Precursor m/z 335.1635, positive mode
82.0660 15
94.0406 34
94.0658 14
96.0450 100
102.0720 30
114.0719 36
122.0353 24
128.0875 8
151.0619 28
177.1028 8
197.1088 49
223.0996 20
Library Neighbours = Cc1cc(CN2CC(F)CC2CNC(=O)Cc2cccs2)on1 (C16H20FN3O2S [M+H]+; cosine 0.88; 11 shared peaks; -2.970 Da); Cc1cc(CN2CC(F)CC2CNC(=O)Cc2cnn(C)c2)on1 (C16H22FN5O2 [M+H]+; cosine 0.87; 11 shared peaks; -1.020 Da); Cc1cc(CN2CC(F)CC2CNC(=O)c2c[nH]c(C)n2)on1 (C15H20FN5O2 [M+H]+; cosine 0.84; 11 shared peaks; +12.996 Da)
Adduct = [M+H]+
Neutral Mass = 334.1554
Candidate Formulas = C15H19FN6O2 (+2.6 ppm), C17H25F3OS (-4.8 ppm), C10H20ClFN10 (+5.2 ppm), C10H19F5N6O (+6.5 ppm), C13H18F4N6 (+9.9 ppm); 49 CHNOPSFCl formulas within 10 ppm
Formula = C15H19FN6O2
Smiles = c1(C(=O)NCC2CC(F)CN2Cc2cc(C)no2)nccnc1N
Instrument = Bruker timsTOF Pro 2
Collision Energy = 40 eV
Ccs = 175.6
